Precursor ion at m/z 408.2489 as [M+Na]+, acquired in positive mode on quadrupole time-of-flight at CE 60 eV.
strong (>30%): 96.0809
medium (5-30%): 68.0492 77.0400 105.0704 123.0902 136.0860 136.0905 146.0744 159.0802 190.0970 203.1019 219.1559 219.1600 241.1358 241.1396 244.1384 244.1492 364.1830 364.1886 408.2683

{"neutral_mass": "385.2590", "precursor_ion": "C20H31N7NaO+", "fragments": "364.1830 C17H23N7NaO+, 219.1600 C12H19N4+, 219.1559 C10H20N4Na+, 190.0970 C10H12N3O+, 136.0860 C7H10N3+, 96.0809 C6H10N+, 77.0400 C6H5+, 68.0492 C4H6N+", "formula": "C20H31N7O", "rdbe": "9", "groups": "tertiary amine; aniline nitrogen; piperidine", "smiles": "CC(C)N(C)c1cnn(C2CCCN(Cc3nnc(C4CC4)n3C)C2)c(=O)c1"}
